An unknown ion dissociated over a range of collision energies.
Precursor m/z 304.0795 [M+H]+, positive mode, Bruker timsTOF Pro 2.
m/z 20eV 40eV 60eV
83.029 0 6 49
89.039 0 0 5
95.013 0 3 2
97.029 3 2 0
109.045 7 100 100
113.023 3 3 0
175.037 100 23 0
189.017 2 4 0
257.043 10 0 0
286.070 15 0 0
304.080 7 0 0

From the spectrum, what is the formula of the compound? C13H12F3NO4. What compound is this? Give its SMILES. c1ccc(CNC(=O)C2(C(=O)O)CC2)c(OC(F)(F)F)c1.
